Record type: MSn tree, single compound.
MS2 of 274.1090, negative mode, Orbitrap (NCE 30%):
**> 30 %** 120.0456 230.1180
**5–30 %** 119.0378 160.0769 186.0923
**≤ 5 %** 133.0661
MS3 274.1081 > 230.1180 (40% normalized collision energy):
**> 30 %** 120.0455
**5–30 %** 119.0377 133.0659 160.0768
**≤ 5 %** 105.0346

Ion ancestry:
C15H16NO4- -(CO2)-> C14H16NO2-
{"adduct": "[M-H]-", "formula": "C15H17NO4", "class": "Benzoyl derivatives", "smiles": "CC(O)C=CC1OC(=O)CC1Nc1ccc(C=O)cc1", "name": "Obscurolide A2"}
